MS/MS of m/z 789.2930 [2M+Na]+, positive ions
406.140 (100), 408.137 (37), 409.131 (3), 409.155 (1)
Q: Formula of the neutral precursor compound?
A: C20H22ClN5O
Q: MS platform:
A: Bruker timsTOF Pro 2
Q: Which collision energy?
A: 20 eV
Q: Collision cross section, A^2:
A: 265.3
